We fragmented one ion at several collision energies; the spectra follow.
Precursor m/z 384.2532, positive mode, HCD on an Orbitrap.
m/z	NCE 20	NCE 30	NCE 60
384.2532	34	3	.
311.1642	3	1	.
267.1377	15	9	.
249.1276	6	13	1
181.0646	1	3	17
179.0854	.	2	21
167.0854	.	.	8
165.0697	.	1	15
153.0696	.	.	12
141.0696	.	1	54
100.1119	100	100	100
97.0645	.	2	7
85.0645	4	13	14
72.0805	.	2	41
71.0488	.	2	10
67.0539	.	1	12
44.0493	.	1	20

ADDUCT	[M+H]+
FRAGMENTS	267.1377 C18H19O2+, 249.1276 C18H17O+, 181.0646 C13H9O+, 179.0854 C14H11+, 165.0697 C13H9+, 153.0696 C12H9+, 141.0696 C11H9+, 100.1119 C6H14N+
FORMULA	C24H33NO3
CLASS	Benzenoids / Naphthalenes
SMILES	CCN(CC)CCOC(=O)C(Cc1cccc2ccccc12)CC1CCCO1
